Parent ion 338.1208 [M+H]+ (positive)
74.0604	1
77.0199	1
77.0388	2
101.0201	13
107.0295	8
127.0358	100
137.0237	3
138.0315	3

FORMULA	C17H17F2NO4
RDBE	9
SMILES	OC(CNCc1ccc(F)c(F)c1)COc1ccc2c(c1)OCO2
INSTRUMENT	Bruker timsTOF Pro 2
COLLISION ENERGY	60 eV
CCS	178.1
